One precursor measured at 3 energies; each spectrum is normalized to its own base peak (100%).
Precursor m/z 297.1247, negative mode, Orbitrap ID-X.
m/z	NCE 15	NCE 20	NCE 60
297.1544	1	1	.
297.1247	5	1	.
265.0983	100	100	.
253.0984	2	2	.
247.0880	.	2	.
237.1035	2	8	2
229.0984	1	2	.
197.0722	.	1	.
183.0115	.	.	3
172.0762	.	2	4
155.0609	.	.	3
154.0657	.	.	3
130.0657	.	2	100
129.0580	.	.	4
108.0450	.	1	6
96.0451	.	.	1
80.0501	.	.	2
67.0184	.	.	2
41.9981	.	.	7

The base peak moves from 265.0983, C16H13N2O2-, at the lowest energy to 130.0657, C9H8N-, at the highest.
Adduct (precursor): [M-H]-. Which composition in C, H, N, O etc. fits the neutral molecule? C17H18N2O3. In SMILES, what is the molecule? COCC(NC(=O)c1cc2cccc(C)c2[nH]1)c1ccco1.
